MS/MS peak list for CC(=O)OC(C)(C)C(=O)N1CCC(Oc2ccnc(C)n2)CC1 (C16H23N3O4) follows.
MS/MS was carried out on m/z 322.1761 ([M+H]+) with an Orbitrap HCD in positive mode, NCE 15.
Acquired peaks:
59.049 2 C3H7O+
82.065 6 C5H8N+
84.081 100 C5H10N+
111.055 88 C5H7N2O+
129.055 9 C6H9O3+
152.107 8 C9H14NO+
212.129 10 C11H18NO3+
322.176 15 C16H24N3O4+
